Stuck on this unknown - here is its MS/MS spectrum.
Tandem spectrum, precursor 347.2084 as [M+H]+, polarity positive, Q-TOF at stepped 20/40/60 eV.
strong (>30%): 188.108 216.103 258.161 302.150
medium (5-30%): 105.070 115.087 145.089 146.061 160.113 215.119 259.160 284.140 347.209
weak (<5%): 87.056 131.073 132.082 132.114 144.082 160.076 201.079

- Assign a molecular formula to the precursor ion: C18H27N4O3+
- Dominant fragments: 302.150 C16H20N3O3+; 258.161 C15H20N3O+; 216.103 C13H14NO2+; 215.119 C13H15N2O+; 188.108 C12H14NO+
- What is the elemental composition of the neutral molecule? C18H26N4O3
- SMILES: Cc1cc(C)cc(N2CCC(C(=O)NCCNC(=O)N(C)C)C2=O)c1
